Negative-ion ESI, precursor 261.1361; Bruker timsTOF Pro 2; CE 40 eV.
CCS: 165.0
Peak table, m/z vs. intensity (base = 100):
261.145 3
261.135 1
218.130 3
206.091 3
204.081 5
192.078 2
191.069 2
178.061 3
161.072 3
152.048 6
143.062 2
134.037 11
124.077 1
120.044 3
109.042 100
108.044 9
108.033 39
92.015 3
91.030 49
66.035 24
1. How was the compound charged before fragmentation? [M-H]-
2. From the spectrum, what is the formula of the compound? C13H18N4O2
3. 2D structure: NC(=O)c1ccc(C(=O)NC2(C3CCNC3)CC2)[nH]1
